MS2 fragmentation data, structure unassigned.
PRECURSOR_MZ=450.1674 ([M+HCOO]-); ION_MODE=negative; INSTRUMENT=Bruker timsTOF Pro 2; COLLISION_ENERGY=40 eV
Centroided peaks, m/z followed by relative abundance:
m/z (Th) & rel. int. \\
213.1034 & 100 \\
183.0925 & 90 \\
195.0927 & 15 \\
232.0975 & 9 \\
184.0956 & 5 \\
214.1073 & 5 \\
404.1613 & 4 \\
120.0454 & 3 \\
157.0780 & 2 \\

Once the [M+HCOO]- adduct is accounted for, M = 450.1674 - 44.9982 = 405.1692 Da.
Even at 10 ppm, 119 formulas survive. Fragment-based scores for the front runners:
C23H23N3O4 +0.8 ppm, 100%
C16H20F5N7 -2.1 ppm, 100%
C24H19N7 -2.5 ppm, 100%
The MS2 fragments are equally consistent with C23H23N3O4 and with C24H19N7; C23H23N3O4 is the formula (+0.8 ppm, RDBE 14).
Observed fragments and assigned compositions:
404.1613 C23H22N3O4-, loss of formic acid from the adduct (CH2O2)
232.0975 C13H14NO3-, loss of C11H10N2O3
213.1034 C13H13N2O-, loss of C11H11NO5
195.0927 C13H11N2-, loss of C11H13NO6
183.0925 C12H11N2-, loss of C12H13NO6
Pieces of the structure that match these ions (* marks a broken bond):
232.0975 *CCC(*)C(=O)NC(C)c1ccc2c(c1)OCO2
213.1034 *C1CCOC1c1cnn(-c2ccccc2)c1
So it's c1c(C2OCCC2C(=O)NC(C)c2ccc3c(c2)OCO3)cnn1-c1ccccc1, which fits C23H23N3O4.
